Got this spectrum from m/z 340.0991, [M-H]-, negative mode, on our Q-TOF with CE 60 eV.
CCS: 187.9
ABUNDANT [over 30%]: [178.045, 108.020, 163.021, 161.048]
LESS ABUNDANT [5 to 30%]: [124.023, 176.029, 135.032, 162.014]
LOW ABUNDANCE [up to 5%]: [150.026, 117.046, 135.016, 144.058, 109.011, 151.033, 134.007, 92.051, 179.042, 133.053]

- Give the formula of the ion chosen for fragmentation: C15H14N7OS-
- Fragment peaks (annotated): 178.045 C8H8N3S-; 176.029 C8H6N3S-; 162.014 C7H4N3S-; 161.048 C7H5N4O-; 150.026 C7H6N2S-; 135.032 C5H3N4O-
- Give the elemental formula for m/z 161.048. C7H5N4O-
- Proposed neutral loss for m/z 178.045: C7H6N4O
- Which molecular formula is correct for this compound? C15H15N7OS
- Structure, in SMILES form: Cc1sc2ncnc(NC(C)c3nnc4c(=O)[nH]ccn34)c2c1C
